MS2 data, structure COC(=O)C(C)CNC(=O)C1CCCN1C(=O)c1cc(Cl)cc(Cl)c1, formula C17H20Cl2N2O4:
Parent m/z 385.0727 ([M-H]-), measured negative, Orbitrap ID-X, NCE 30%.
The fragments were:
peak_mz <- c(290.9488, 242.0140, 206.0370, 187.9672, 144.9612, 139.0507, 111.0196, 87.0447, 55.0185, 41.9981)
i <- c(33.9, 83.8, 69.1, 24.2, 92.9, 100.0, 29.9, 23.0, 22.3, 38.4)
ion <- c(NA, "C11H10Cl2NO-", "C11H9ClNO-", "C7H4Cl2NO-", "C6H3Cl2-", "C6H7N2O2-", NA, "C4H7O2-", "C3H3O-", "CNO-")
